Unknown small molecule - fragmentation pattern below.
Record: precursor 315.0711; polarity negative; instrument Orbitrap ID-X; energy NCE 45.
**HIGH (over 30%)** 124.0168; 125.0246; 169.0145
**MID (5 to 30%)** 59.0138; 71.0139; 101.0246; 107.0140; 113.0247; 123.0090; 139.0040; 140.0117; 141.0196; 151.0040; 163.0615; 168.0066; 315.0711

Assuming [M-H]-, subtracting the adduct gives 315.0711 + 1.0073 = 316.0784 Da for the neutral.
We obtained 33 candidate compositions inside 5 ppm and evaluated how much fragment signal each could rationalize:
C14H17FO5S +1.0 ppm, 100%
C12H19F3O2S2 +1.6 ppm, 96%
C13H16O9 -3.3 ppm, 100%
Coverage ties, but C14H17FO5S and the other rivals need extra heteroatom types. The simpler C13H16O9 is right (-3.3 ppm; RDBE 6).
Fragment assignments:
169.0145 C7H5O5-, loss of C6H10O4; gallate
168.0066 C7H4O5-, loss of C6H11O4
163.0615 C6H11O5-, loss of a galloyl unit (C7H4O4)
151.0040 C7H3O4-, loss of C6H12O5
140.0117 C6H4O4-, loss of C7H11O5
125.0246 C6H5O3-, loss of C7H10O6
124.0168 C6H4O3-, loss of C7H11O6
123.0090 C6H3O3-, loss of C7H12O6
101.0246 C4H5O3-, loss of C9H10O6
Assigned: Ginnalin C / C13H16O9 / O=C(OC1COC(CO)C(O)C1O)c1cc(O)c(O)c(O)c1
Which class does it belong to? Benzene and substituted derivatives / Benzoic acids and derivatives
